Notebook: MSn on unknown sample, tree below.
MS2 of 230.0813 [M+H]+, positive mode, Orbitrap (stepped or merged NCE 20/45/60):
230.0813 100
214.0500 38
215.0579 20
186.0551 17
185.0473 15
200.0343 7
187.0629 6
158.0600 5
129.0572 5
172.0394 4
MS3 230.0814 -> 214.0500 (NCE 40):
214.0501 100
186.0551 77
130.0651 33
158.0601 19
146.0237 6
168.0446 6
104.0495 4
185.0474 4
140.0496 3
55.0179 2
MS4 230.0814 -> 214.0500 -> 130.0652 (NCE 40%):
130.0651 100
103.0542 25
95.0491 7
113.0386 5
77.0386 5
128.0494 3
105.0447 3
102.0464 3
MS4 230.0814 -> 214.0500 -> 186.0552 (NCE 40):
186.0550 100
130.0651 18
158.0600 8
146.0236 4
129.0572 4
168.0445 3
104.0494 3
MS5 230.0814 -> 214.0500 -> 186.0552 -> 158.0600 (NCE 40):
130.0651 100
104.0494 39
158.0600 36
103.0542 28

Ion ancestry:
C13H12NO3+ -(CH4)-> C12H8NO3+ -(CO)-> C11H8NO2+ -(CO)-> C10H8NO+
Based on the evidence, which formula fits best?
C13H11NO3
What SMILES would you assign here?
COc1ccc2nc3occc3c(OC)c2c1
Structure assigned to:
Pteleine
Which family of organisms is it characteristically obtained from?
Rutaceae
